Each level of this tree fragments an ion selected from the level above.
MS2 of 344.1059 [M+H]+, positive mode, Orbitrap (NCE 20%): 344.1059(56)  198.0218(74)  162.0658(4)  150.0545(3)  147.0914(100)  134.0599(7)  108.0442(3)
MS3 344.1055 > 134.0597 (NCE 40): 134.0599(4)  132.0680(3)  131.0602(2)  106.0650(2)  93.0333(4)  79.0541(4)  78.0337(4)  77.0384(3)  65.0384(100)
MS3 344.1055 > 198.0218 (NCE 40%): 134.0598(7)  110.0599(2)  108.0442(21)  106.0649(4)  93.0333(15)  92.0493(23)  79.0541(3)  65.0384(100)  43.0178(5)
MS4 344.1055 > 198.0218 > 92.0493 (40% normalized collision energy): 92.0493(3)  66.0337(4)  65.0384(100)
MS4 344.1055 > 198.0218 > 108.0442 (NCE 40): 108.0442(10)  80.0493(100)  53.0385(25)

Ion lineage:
C17H18N3O3S+ -(C9H10N2O2S)-> C8H8NO+
C17H18N3O3S+ -(C9H10N2)-> C8H8NO3S+ -(C2H2O3S)-> C6H6N+
FORMULA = C17H17N3O3S
SMILES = CC(=O)Nc1ccc(S(=O)(=O)n2cnc3cc(C)c(C)cc32)cc1
